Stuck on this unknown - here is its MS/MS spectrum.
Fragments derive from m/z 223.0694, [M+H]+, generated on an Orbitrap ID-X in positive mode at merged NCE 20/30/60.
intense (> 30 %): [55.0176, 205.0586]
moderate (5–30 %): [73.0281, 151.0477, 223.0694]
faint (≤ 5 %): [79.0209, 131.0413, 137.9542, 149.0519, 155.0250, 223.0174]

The [M+H]+ assignment implies a neutral mass of 223.0694 - 1.0073 = 222.0621 Da.
With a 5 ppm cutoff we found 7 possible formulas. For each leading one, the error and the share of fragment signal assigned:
C9H13F2O2P 0.0 ppm, 89%
C10H13ClF2O -0.8 ppm, 86%
C8H9F3N2O2 +2.3 ppm, 96%
Selected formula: C8H9F3N2O2 (error +2.3 ppm, RDBE 4).
Given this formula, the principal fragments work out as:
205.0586 C8H8F3N2O+, loss of water (H2O)
151.0477 C5H6F3N2+, loss of C3H4O2
73.0281 C3H5O2+, loss of C5H5F3N2
55.0176 C3H3O+, loss of C5H7F3N2O
Substructure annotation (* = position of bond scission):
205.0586 *C(=O)CCn1nc(C(F)(F)F)cc1C
151.0477 *n1nc(C(F)(F)F)cc1C
73.0281 *CCC(=O)O
55.0176 *CCC(*)=O
Identified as C(=O)(O)CCn1nc(C(F)(F)F)cc1C (molecular formula C8H9F3N2O2).
